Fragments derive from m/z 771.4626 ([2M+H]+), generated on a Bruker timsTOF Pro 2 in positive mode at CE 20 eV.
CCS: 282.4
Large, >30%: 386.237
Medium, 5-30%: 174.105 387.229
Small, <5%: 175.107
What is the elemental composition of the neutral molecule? C21H28FN5O. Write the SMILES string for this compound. n1nc(C(C)C)n2c1CCC(NC(=O)C1CCCN1Cc1ccc(F)cc1)C2.
